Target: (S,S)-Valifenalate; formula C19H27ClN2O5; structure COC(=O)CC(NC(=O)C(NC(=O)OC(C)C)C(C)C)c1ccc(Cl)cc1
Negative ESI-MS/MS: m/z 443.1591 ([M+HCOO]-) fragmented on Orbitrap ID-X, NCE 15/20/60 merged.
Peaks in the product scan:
Mz 41.9982, rel 12
Mz 44.9978, rel 4
Mz 98.0118, rel 10
Mz 141.0665, rel 67
Mz 337.0945, rel 100
